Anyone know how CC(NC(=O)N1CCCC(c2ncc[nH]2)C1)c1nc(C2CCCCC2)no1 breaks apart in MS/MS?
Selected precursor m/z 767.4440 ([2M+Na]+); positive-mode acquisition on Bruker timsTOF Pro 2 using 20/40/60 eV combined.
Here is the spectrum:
moz: 174.0997 | abundance: 286
moz: 175.0978 | abundance: 23
moz: 196.0817 | abundance: 51
moz: 234.0886 | abundance: 25
moz: 395.2178 | abundance: 999
Collision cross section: 274.8
